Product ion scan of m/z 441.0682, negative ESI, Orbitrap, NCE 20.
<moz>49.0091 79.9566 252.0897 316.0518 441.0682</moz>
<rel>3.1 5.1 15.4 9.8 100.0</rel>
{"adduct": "[M-H]-", "neutral_mass": "442.0754", "formula": "C22H19ClN2O4S", "groups": "lactam, aniline nitrogen, sulfonamide, benzene ring, aryl chloride", "smiles": "c1ccc(Cl)c(CS(=O)(=O)Nc2ccc3c(c2)C(=O)N(C)c2cc(C)ccc2O3)c1"}
